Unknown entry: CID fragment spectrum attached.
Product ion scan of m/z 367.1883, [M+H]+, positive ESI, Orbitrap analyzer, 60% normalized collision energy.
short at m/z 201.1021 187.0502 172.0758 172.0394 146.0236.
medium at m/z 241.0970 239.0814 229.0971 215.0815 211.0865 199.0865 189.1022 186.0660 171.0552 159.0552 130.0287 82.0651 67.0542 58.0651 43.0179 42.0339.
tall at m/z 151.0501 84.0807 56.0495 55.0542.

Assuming [M+H]+, subtracting the adduct gives 367.1883 - 1.0073 = 366.1810 Da for the neutral.
Entry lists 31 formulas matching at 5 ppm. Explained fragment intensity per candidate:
C11H24ClFN10O +0.9 ppm, 92%
C10H24FN10O2P +1.3 ppm, 93%
C16H23FN6O3 -1.5 ppm, 96%
C19H22N6O2 +1.6 ppm, 100%
C17H27N4O3P -2.9 ppm, 96%
Top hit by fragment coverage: C19H22N6O2 [+1.6 ppm, RDBE 12]
How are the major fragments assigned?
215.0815 C12H11N2O2+, loss of C7H12N4
199.0865 C12H11N2O+, loss of C7H12N4O
189.1022 C11H13N2O+, loss of C8H10N4O
84.0807 C5H10N+, loss of C14H13N5O2; tetrahydropyridinium (piperidine type)
82.0651 C5H8N+, loss of C14H15N5O2
67.0542 C5H7+, loss of C14H16N6O2
56.0495 C3H6N+, loss of C16H17N5O2
55.0542 C4H7+, loss of C15H16N6O2
42.0339 C2H4N+, loss of C17H19N5O2
Explained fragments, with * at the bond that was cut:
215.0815 *C(=O)Nc1cccc(-c2nc(C)c(C)o2)c1
189.1022 *Nc1cccc(-c2nc(C)c(C)o2)c1
84.0807 *C1CCNCC1
82.0651 *C1CCNCC1
With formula C19H22N6O2, the structure that explains the spectrum is Cc1nc(-c2cccc(NC(=O)c3cn(C4CCNCC4)nn3)c2)oc1C.
